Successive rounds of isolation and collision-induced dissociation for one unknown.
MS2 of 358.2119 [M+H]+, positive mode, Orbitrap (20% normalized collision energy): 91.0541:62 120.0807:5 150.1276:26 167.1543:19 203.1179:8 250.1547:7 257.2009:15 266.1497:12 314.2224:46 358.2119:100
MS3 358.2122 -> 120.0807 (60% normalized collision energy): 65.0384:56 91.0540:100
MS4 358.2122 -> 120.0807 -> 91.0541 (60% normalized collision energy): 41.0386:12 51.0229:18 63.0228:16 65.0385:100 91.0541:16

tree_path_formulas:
C20H28N3O3+ -(C12H18N2O3)-> C8H10N+ -(CH3N)-> C7H7+
1. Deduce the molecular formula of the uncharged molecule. C20H27N3O3
2. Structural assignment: O=C(NCC(=O)N1CC(N2CC3CCCC3C2)C1)OCc1ccccc1
